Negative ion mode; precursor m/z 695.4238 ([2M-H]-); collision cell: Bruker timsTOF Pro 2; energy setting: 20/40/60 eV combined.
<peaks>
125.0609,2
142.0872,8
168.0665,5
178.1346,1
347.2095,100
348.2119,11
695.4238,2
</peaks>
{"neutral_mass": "348.2161", "formula": "C18H28N4O3", "precursor_ion": "C36H55N8O6-", "groups": "carboxylic acid; urea; pyrazole", "smiles": "C1(c2c(NC(=O)NC3CCC(C(=O)O)CC3)cnn2C(C)CC)CC1"}
